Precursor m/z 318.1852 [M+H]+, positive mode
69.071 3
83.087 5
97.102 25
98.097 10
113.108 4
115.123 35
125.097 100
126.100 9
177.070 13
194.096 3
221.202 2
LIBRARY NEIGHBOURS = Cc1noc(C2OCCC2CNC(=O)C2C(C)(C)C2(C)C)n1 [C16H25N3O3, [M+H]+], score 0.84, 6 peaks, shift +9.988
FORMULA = C14H27N3O3S
PRECURSOR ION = C14H28N3O3S+
FRAGMENTS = 125.097 C8H13O+, 115.123 C6H15N2+, 97.102 C7H13+
SMILES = CC1(C)C(C(=O)N2CCCC(CNS(N)(=O)=O)C2)C1(C)C
NAME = N-{[1-(2,2,3,3-tetramethylcyclopropanecarbonyl)piperidin-3-yl]methyl}aminosulfonamide
INSTRUMENT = Bruker timsTOF Pro 2
COLLISION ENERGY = 40 eV
CCS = 172.0
